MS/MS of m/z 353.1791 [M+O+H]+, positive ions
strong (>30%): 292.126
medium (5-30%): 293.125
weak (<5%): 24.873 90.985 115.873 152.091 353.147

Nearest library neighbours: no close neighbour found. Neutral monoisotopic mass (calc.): 336.1762. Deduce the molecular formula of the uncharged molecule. C17H22F2N4O. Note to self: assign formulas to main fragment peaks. 292.126 C15H16F2N3O+. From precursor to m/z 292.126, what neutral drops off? C2H7NO. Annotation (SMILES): C1CCCN(C(=O)c2cccc3[nH]c(C(F)F)nc23)C1CN(C)C. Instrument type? Bruker timsTOF Pro 2. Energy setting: 20 eV. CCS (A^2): 184.3.
